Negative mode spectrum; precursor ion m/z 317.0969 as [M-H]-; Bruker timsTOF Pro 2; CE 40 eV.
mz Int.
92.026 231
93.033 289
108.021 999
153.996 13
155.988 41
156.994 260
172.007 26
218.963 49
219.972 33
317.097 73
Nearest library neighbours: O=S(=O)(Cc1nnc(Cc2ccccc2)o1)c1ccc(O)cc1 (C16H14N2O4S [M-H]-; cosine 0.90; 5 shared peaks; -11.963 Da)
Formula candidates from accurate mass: C24H14O (-0.9 ppm), C16H18N2O3S (+1.1 ppm), C9H24ClN4O2PS (-1.4 ppm), C14H20F2N2S2 (+1.8 ppm), C12H17F2N4O2P (-4.8 ppm); 63 CHNOPSFCl formulas within 10 ppm
Formula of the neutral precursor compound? C16H18N2O3S
Annotate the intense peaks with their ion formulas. 155.988 C6H4O3S-; 93.033 C6H5O-; 92.026 C6H4O-
Please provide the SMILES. O=S(=O)(c1ccccc1O)N1CCC(c2ccncc2)CC1
